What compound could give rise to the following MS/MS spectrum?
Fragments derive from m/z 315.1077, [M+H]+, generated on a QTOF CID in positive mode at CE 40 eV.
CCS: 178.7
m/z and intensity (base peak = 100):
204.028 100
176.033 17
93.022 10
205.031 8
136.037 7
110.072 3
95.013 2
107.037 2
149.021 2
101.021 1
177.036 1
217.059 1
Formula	C13H13F3N4O2
Smiles	CN(C(=O)c1ccc(OCC(F)(F)F)nc1)c1cnn(C)c1
